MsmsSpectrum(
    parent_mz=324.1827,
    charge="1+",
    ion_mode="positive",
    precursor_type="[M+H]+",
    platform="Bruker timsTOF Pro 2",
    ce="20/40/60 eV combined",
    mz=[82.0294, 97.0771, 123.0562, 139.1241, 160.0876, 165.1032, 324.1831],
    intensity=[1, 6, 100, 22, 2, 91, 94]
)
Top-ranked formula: C18H21N5O. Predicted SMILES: CCCn1nc(C)c(C(=O)Nc2cccc(-c3ccn[nH]3)c2)c1C.
